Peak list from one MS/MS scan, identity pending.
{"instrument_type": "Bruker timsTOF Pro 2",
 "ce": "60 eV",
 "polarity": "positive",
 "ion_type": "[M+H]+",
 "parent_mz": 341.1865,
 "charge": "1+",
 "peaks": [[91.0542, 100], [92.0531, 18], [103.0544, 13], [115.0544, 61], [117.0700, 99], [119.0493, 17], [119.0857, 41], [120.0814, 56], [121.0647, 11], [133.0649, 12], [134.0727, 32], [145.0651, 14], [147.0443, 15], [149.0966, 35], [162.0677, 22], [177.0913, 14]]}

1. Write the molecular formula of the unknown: C20H24N2O3
2. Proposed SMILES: c1(CCCC(=O)NC2CCOc3c(OC)cc(C)cc32)ccccn1
